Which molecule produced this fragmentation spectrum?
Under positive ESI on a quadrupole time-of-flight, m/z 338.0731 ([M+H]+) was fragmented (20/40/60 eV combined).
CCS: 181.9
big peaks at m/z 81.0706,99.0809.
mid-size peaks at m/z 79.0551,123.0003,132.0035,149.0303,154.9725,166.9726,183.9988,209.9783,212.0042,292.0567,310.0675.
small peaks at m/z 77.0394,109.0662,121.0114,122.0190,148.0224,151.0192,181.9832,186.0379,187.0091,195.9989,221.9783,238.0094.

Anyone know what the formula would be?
C15H16ClN3O2S
Structural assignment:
c1ccc(NC(=O)C2CCC(CC)O2)cc1-c1nnsc1Cl
